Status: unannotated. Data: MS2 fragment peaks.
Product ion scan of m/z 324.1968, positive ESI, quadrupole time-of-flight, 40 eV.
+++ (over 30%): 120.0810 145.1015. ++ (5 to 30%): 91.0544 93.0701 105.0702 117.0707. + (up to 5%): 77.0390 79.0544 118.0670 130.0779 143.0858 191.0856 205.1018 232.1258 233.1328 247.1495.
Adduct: [M+H]+
Formula: C21H25NO2
Groups: amide; methoxy; benzene ring
Smiles: COCc1ccccc1CNC(=O)Cc1ccc2c(c1)CCCC2
